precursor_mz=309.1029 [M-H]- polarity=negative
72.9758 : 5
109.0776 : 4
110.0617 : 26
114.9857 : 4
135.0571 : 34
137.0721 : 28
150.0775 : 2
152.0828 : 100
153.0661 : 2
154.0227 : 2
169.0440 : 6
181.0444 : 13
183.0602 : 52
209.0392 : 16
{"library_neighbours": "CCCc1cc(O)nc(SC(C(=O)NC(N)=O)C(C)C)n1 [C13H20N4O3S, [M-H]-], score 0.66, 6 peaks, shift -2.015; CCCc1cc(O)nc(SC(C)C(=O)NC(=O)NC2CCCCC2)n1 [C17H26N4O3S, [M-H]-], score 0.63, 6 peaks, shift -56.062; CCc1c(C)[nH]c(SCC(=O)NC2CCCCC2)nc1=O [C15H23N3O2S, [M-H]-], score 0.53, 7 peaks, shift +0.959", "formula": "C13H18N4O3S", "smiles": "C=CCNC(=O)NC(=O)CSc1nc(O)cc(CCC)n1", "instrument": "Bruker timsTOF Pro 2", "collision_energy": "40 eV", "ccs": "175.0"}
